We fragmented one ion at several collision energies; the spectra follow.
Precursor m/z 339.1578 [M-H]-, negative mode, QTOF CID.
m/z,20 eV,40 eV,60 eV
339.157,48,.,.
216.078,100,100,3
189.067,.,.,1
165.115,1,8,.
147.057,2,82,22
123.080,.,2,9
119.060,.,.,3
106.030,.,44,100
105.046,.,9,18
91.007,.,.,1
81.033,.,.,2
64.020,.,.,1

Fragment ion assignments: 216.078 C11H10N3O2-, 147.057 C8H7N2O-, 105.046 C6H5N2-. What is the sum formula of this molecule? C17H20N6O2. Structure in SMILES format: Cc1ccc(-c2cc(C(=O)N3CCn4c(nnc4C(C)C)C3)[nH]n2)o1. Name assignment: 3-(5-methylfuran-2-yl)-5-[3-(propan-2-yl)-5H,6H,7H,8H-[1,2,4]triazolo[4,3-a]pyrazine-7-carbonyl]-1H-pyrazole.
